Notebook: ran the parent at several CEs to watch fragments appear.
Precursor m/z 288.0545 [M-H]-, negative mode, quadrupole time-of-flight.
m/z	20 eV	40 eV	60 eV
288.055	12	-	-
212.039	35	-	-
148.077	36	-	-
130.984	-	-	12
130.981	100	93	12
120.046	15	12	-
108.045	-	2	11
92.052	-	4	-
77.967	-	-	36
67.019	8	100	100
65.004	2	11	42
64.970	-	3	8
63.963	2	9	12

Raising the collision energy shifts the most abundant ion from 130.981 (C4H3O3S-) to 67.019 (C4H3O-).
1. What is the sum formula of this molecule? C11H15NO6S
2. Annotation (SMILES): COCC1(C(=O)O)CCCN1S(=O)(=O)c1ccco1
